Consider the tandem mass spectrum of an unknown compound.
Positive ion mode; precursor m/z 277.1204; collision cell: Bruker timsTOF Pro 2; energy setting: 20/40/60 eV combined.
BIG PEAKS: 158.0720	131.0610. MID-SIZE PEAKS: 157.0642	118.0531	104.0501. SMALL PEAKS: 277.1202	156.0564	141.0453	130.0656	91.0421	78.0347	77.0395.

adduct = [M+H]+
formula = C15H12N6
smiles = N#Cc1cccnc1NCc1cccnc1-n1cccn1
